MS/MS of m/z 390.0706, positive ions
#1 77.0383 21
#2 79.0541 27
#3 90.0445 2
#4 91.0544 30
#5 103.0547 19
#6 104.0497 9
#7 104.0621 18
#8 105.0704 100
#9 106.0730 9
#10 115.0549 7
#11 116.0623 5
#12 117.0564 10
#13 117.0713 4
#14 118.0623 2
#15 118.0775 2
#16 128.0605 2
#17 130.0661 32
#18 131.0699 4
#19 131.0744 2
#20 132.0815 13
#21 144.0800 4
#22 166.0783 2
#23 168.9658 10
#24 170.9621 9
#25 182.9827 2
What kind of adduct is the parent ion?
[M+H]+
Proposed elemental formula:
C19H20BrNO3
What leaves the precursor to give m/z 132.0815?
C10H11BrO3
Identified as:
1-[2-(4-bromophenyl)morpholin-4-yl]-2-methoxy-2-phenylethan-1-one
Elucidated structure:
COC(C(=O)N1CCOC(c2ccc(Br)cc2)C1)c1ccccc1
Instrument:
Bruker timsTOF Pro 2
Collision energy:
60 eV
Collision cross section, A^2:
180.7
